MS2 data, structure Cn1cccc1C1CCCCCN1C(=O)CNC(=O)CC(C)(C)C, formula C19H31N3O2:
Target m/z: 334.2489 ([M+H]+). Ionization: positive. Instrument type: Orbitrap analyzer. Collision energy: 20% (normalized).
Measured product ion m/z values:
162.128 999
98.096 224
179.155 80
236.176 62
155.118 40
156.102 39
84.081 20
